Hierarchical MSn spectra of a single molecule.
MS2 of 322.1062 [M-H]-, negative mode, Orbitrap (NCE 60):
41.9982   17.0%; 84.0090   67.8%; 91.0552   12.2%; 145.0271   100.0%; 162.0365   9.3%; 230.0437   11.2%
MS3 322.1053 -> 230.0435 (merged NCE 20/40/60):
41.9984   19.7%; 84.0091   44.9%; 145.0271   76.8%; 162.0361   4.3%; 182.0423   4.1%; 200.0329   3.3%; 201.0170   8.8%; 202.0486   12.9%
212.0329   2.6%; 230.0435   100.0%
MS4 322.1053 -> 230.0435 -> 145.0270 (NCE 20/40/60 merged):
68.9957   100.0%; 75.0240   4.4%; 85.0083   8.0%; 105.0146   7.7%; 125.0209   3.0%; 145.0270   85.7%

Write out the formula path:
C17H15F3NO2- -(C7H8)-> C10H7F3NO2- -(C3H3NO2)-> C7H4F3-
Determine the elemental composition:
C17H16F3NO2
Translate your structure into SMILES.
O=C(NCC(O)Cc1ccccc1)c1cccc(C(F)(F)F)c1
